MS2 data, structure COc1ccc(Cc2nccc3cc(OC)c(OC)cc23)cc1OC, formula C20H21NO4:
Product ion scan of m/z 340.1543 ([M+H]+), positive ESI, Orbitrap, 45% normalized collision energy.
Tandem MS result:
**strong [>30%]** 202.0864,324.1232
**medium [5-30%]** 340.1544,171.0681,296.1285,325.1310,203.0943,187.0629
**weak [<5%]** 123.0440,295.1210,310.1074,172.0755
